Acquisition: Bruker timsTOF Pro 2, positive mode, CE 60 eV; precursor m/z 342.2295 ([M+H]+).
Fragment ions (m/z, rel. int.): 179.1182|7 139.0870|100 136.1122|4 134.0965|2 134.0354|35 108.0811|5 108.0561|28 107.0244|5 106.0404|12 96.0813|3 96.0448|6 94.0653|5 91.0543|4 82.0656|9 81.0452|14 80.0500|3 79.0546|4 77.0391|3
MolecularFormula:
C19H27N5O
Annotation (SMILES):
C#CCCN1CCC(NC(=O)Nc2cc(C#N)cn2C(C)(C)C)CC1
